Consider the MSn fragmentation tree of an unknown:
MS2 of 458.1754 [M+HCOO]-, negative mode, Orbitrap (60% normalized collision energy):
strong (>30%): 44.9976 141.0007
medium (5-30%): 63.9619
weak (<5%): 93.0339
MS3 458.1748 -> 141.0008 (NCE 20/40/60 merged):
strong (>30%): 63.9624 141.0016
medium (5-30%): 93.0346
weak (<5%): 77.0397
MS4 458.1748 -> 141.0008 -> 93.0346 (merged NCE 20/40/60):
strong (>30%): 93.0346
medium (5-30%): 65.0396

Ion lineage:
C23H28N3O5S- -(C17H23N3O3)-> C6H5O2S- -(OS)-> C6H5O-
Formula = C22H27N3O3S
Smiles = O=C(Nc1ccc2c(c1)CCCN2S(=O)(=O)c1ccccc1)NC1CCCCC1
